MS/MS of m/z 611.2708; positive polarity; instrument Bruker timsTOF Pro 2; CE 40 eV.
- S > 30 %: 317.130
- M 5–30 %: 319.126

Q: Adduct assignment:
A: [2M+Na]+
Q: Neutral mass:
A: 294.1402
Q: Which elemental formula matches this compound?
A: C15H22N2O2S
Q: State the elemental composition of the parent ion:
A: C30H44N4NaO4S2+
Q: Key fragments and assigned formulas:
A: 317.130 C15H22N2NaO2S+
